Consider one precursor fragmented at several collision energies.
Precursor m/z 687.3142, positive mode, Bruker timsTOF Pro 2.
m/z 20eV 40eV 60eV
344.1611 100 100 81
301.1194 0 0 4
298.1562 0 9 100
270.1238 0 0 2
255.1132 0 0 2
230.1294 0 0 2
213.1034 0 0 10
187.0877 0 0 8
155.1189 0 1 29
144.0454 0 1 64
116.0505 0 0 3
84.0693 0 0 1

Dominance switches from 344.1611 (C18H22N3O4+) to 298.1562 (C17H20N3O2+) across the collision energy range.
{"adduct": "[2M+H]+", "fragments": "344.1611 C18H22N3O4+; 298.1562 C17H20N3O2+; 213.1034 C13H13N2O+; 155.1189 C8H15N2O+; 144.0454 C9H6NO+", "formula": "C18H21N3O4", "smiles": "N#CCc1cccc(C(=O)N2CCN(C3(C(=O)O)CCOC3)CC2)c1"}
